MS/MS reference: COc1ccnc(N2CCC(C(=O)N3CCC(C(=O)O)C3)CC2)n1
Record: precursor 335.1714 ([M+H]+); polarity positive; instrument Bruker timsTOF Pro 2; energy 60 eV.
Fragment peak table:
[
[82.030, 10] C4H4NO+
[95.061, 10] C5H7N2+
[108.045, 6] C6H6NO+
[109.041, 100] C5H5N2O+
[121.077, 7] C7H9N2+
[133.077, 5] C8H9N2+
[138.067, 96] C6H8N3O+
[150.067, 11] C7H8N3O+
[164.083, 66] C8H10N3O+
[176.083, 19] C9H10N3O+
[190.098, 15] C10H12N3O+
[192.114, 16] C10H14N3O+
]
CCS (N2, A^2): 173.9
